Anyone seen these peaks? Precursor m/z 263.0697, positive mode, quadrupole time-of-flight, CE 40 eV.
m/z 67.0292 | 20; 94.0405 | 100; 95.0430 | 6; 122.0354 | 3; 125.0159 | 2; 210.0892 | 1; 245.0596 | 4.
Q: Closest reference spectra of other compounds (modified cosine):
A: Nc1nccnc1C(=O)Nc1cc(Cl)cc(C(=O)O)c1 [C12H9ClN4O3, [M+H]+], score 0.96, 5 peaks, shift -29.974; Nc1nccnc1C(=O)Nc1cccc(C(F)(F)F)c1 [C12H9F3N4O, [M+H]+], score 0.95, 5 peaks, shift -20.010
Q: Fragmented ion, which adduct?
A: [M+H]+
Q: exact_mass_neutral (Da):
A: 262.0621
Q: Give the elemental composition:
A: C12H11ClN4O
Q: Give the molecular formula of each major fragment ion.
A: 245.0596 C12H10ClN4+, 122.0354 C5H4N3O+, 94.0405 C4H4N3+
Q: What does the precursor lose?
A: H2O (water) to 245.0596
Q: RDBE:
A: 9
Q: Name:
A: 3-amino-N-(3-chloro-4-methylphenyl)pyrazine-2-carboxamide
Q: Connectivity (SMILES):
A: Cc1ccc(NC(=O)c2nccnc2N)cc1Cl
